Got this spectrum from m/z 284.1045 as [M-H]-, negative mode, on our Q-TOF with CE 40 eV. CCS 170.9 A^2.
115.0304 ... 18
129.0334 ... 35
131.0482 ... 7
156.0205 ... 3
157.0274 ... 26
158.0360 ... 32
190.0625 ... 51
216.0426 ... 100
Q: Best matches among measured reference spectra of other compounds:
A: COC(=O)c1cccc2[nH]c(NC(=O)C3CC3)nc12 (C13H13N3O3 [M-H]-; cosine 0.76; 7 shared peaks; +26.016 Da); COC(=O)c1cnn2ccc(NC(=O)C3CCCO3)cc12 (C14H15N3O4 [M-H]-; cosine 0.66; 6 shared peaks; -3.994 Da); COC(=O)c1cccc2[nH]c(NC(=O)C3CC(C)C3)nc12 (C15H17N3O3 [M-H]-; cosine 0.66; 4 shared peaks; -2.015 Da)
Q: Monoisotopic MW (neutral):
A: 285.1113
Q: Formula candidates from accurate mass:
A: C15H15N3O3 (+1.5 ppm), C11H19F3NO2P (+4.3 ppm), C8H20FN5OS2 (+8.6 ppm); 29 CHNOPSFCl formulas within 10 ppm
Q: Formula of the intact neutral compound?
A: C15H15N3O3
Q: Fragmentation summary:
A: 216.0426 C10H6N3O3-; 190.0625 C9H8N3O2-; 158.0360 C8H4N3O-
Q: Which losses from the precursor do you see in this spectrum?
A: C5H8 (isoprene (C5H8)) to 216.0426
Q: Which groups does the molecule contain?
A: ester, amide, methoxy, benzene ring, imidazole
Q: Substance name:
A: methyl 2-(cyclopent-1-ene-1-amido)-1H-1,3-benzodiazole-4-carboxylate
Q: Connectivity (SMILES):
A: COC(=O)c1cccc2[nH]c(NC(=O)C3=CCCC3)nc12
